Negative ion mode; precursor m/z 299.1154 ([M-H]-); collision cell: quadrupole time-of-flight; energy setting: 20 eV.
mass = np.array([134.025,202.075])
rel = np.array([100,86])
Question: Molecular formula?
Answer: C15H16N4O3
Question: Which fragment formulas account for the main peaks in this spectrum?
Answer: 202.075 C11H10N2O2-, 134.025 C7H4NO2-
Question: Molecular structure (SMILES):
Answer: Cc1nnc(COc2ccc(NC(=O)C(C)(C)C#N)cc2)o1
